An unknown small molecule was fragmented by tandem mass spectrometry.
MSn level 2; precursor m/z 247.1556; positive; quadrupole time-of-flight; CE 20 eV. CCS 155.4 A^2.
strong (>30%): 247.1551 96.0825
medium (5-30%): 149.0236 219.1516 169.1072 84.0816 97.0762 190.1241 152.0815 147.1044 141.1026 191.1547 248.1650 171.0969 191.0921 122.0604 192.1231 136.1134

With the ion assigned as [M+H-NH3]+, the free molecule has mass 247.1556 + 16.0193 = 263.1749.
Mass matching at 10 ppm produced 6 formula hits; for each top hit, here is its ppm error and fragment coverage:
C13H21N5O +1.0 ppm, 60%
C10H22FN5O2 -3.3 ppm, 54%
C11H26N3O2P -5.3 ppm, 56%
The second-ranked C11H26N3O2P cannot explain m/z 169.1072, whereas C13H21N5O assigns it as C7H13N4O+.
C13H21N5O accounts for the largest share of fragment intensity and is selected (+1.0 ppm, RDBE 6).
Going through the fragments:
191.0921 C9H11N4O+, loss of C4H8
169.1072 C7H13N4O+, loss of C6H6
152.0815 C7H10N3O+, loss of C6H9N
141.1026 C7H13N2O+, loss of C6H6N2
122.0604 C7H8NO+, loss of C6H11N3
97.0762 C5H9N2+, loss of C8H10N2O
96.0825 C6H10N+, loss of C7H9N3O
84.0816 C5H10N+, loss of C8H9N3O
The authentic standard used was N-{1-aminospiro[2.3]hexan-5-yl}-1,5-diethyl-1H-1,2,3-triazole-4-carboxamide, C13H21N5O, SMILES CCc1c(C(=O)NC2CC3(C2)CC3N)nnn1CC.
Stereo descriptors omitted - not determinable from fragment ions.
